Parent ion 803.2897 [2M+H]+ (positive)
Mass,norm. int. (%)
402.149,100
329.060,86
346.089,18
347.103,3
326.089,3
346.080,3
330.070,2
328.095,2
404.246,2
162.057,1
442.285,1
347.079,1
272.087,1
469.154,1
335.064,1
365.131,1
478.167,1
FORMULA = C20H23N3O4S
SMILES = CC(C)(C)NC(=O)c1ccc(NS(=O)(=O)c2ccc3c(c2)CCC(=O)N3)cc1
INSTRUMENT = Bruker timsTOF Pro 2
COLLISION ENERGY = 40 eV
CCS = 274.7
